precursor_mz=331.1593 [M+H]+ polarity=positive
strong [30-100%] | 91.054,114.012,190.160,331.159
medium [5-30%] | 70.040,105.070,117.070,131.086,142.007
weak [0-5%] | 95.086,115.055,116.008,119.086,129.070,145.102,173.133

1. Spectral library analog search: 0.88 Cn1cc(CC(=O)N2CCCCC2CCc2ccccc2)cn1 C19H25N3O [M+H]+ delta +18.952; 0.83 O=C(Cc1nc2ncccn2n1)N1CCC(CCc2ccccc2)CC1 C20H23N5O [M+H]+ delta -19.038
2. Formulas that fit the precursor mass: C17H22N4OS (+1.8 ppm), C14H29ClFO3P (-2.0 ppm), C12H22F4N4S (+5.7 ppm); 46 CHNOPSFCl formulas within 10 ppm
3. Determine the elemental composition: C17H22N4OS
4. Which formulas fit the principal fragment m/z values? 190.160 C13H20N+, 142.007 C4H4N3OS+, 131.086 C10H11+, 117.070 C9H9+, 114.012 C3H4N3S+, 105.070 C8H9+, 91.054 C7H7+, 70.040 C2H4N3+
5. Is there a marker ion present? 91.054 = benzyl/tropylium
6. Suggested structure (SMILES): CCC(c1ccccc1)C1CCCN1C(=O)CSc1nnc[nH]1
7. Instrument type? Bruker timsTOF Pro 2
8. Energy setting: 20/40/60 eV combined
9. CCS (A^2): 177.3
